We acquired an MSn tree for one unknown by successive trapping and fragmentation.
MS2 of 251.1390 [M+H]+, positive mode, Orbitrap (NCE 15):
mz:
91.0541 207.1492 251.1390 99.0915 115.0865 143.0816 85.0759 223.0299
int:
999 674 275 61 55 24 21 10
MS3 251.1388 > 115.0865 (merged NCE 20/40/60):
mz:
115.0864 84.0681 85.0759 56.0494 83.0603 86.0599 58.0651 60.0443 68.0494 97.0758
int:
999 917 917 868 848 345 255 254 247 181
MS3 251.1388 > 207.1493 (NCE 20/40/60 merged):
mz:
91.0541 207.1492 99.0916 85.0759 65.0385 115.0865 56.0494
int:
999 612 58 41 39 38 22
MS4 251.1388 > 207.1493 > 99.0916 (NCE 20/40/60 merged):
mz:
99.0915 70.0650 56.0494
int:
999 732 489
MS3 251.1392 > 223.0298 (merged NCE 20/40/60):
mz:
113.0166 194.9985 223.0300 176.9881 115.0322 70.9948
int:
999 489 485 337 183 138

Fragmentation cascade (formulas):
C13H19N2O3+ -(C8H8O2)-> C5H11N2O+
C13H19N2O3+ -(CO2)-> C12H19N2O+ -(C7H8O)-> C5H11N2+
Formula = C13H18N2O3
Smiles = O=C(OCc1ccccc1)N1CCNCC1CO
